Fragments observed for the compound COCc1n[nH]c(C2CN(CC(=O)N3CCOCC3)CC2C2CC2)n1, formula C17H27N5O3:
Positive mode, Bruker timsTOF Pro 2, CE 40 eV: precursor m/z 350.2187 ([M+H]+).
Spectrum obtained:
s [>30%]: m/z 122.0967 [C8H12N+], 235.1556 [C12H19N4O+]
m [5-30%]: m/z 106.0655 [C7H8N+], 120.0806 [C8H10N+], 134.0971 [C9H12N+], 135.1046 [C9H13N+], 149.1077 [C9H13N2+], 174.1003, 175.1232 [C11H15N2+], 203.1293 [C11H15N4+]
w [<5%]: m/z 94.0652 [C6H8N+], 108.0810 [C7H10N+], 114.0666 [C4H8N3O+], 148.1120, 160.0873 [C9H10N3+], 162.1026 [C9H12N3+]
CCS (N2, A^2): 190.5
